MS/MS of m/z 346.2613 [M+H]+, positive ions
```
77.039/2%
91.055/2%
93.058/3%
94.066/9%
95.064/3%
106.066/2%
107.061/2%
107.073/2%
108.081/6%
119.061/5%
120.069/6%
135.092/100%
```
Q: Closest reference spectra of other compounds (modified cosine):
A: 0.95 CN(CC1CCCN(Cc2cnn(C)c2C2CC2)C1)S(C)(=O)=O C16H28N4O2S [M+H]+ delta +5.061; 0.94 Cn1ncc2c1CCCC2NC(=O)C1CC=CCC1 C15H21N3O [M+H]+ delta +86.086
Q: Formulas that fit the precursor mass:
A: C16H32FN5O2 (+0.1 ppm), C17H36N3O2P (-1.4 ppm), C19H31N5O (+3.4 ppm); 8 CHNOPSFCl formulas within 10 ppm
Q: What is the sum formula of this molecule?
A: C19H31N5O
Q: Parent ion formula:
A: C19H32N5O+
Q: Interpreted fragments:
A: 135.092 C8H11N2+, 120.069 C7H8N2+, 119.061 C7H7N2+, 108.081 C7H10N+, 94.066 C6H8N+
Q: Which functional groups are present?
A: tertiary amine; urea; piperazine; pyrazole
Q: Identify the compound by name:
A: N-cyclohexyl-4-[(5-cyclopropyl-1-methyl-1H-pyrazol-4-yl)methyl]piperazine-1-carboxamide
Q: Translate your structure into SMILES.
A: Cn1ncc(CN2CCN(C(=O)NC3CCCCC3)CC2)c1C1CC1
Q: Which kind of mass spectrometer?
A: Bruker timsTOF Pro 2
Q: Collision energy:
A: 40 eV
Q: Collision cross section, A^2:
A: 189.9
